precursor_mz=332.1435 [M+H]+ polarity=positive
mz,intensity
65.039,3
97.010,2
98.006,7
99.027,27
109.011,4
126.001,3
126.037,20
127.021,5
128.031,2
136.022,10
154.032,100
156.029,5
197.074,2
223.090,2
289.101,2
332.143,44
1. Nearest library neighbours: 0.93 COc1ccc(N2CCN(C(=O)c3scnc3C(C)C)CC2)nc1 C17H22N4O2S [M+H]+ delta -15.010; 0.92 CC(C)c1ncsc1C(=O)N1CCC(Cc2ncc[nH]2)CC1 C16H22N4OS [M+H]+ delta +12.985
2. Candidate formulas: C14H22FN3O3S (-1.1 ppm), C9H23ClFN7OS (+1.5 ppm), C17H21N3O2S (+2.3 ppm), C9H26ClN7S2 (-5.3 ppm), C9H20ClF2N7O2 (+8.2 ppm); 55 CHNOPSFCl formulas within 10 ppm
3. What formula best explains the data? C17H21N3O2S
4. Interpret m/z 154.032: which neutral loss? C10H14N2O
5. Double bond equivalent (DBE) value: 9
6. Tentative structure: CC(C)c1ncsc1C(=O)N1CCN(c2ccccc2O)CC1
7. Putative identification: 2-{4-[4-(propan-2-yl)-1,3-thiazole-5-carbonyl]piperazin-1-yl}phenol
8. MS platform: Bruker timsTOF Pro 2
9. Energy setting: 20/40/60 eV combined
10. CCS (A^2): 182.5
